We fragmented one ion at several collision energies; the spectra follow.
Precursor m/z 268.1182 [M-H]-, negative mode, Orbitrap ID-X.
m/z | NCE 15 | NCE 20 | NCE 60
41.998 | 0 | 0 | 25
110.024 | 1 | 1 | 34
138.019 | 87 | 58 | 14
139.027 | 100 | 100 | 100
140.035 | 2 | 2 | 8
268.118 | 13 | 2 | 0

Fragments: 139.027 C6H5NO3-; 138.019 C6H4NO3-; 110.024 C5H4NO2-; 41.998 CNO-
Formula: C13H19NO5
Class: Hydropyridines
Smiles: COC(O)(CC(C)C)C1Oc2cc(C)[nH]c(=O)c2O1
Name: 2-(1-hydroxy-1-methoxy-3-methylbutyl)-6-methyl-5H-[1,3]dioxolo[4,5-c]pyridin-4-one
